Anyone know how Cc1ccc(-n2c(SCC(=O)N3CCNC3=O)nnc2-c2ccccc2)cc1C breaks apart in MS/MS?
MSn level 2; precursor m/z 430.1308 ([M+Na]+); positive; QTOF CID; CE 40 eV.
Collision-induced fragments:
107.021:22 181.004:100 250.132:6 272.119:7 273.113:12 273.123:9 317.096:7 323.004:11 344.074:11 344.078:67 344.089:21 344.094:20 345.086:22 346.083:10 430.130:13
